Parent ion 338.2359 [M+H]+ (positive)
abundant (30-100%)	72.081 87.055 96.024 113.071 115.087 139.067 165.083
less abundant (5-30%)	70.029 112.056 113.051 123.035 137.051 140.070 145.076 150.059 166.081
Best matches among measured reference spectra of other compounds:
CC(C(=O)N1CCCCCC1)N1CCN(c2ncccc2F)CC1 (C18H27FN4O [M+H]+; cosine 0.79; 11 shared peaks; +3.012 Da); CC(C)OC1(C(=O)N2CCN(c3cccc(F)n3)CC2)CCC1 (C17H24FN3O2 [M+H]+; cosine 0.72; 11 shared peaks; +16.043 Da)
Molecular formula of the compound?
C17H28FN5O
Fragment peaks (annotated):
165.083 C9H10FN2+, 145.076 C9H9N2+, 139.067 C7H8FN2+, 115.087 C5H11N2O+, 113.071 C5H9N2O+, 96.024 C5H3FN+, 87.055 C3H7N2O+, 72.081 C4H10N+
What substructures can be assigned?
tertiary amine; urea; pyridine; piperazine; aryl fluoride
Putative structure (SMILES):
CCN(CCNC(=O)N1CCN(c2ncccc2F)CC1)C(C)C
MS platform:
Bruker timsTOF Pro 2
Which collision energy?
60 eV
CCS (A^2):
184.7
